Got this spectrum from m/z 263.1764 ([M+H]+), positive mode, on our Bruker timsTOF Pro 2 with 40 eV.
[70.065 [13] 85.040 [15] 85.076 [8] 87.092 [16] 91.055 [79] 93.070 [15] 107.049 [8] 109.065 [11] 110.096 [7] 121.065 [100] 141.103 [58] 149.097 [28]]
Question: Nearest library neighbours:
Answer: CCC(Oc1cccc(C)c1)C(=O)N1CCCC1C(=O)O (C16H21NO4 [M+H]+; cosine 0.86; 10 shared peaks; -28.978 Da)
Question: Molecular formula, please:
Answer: C15H22N2O2
Question: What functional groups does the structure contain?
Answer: amide, primary amine, benzene ring, pyrrolidine
Question: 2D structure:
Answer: CCC(Oc1cccc(C)c1)C(=O)N1CCC(N)C1
Question: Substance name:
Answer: 1-[(3R)-3-aminopyrrolidin-1-yl]-2-(3-methylphenoxy)butan-1-one
